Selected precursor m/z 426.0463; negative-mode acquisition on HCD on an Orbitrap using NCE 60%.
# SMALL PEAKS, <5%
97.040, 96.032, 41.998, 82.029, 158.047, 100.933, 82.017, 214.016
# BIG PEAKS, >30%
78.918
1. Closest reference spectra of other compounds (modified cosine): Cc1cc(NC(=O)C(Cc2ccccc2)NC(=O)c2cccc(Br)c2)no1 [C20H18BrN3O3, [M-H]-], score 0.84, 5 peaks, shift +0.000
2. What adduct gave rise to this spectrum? [M-H]-
3. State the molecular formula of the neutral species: C20H18BrN3O3
4. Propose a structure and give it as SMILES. N(C(=O)c1ccccc1Br)C(Cc1ccccc1)C(=O)Nc1cc(C)on1
